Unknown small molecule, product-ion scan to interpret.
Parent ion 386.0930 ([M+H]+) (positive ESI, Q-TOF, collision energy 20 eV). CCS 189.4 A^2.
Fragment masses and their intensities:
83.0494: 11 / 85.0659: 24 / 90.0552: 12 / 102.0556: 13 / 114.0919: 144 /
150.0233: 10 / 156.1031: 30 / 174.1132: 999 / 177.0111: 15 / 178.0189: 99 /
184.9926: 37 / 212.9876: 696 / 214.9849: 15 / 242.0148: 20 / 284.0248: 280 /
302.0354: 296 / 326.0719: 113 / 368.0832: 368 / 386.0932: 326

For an [M+H]+ ion, the uncharged species has mass 386.0930 - 1.0073 = 385.0857 Da.
Against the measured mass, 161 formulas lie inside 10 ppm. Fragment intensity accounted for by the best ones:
C10H21ClN7O3PS +1.2 ppm, 96%
C12H18F2N3O7P +1.8 ppm, 89%
C18H21Cl2NO4 +2.5 ppm, 99%
Final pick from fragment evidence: C18H21Cl2NO4, at +2.5 ppm, RDBE 8.
Here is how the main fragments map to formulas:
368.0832 C18H20Cl2NO3+, loss of water (H2O)
326.0719 C16H18Cl2NO2+, loss of acetic acid (C2H4O2)
302.0354 C13H14Cl2NO3+, loss of C5H8O
284.0248 C13H12Cl2NO2+, loss of C5H10O2
212.9876 C10H7Cl2O+, loss of C8H15NO3
174.1132 C8H16NO3+, loss of C10H6Cl2O
114.0919 C6H12NO+, loss of C12H10Cl2O3
Annotation: O=C(O)CCN(C(=O)C1CC1c1cc(Cl)cc(Cl)c1)C1CCOCC1, C18H21Cl2NO4
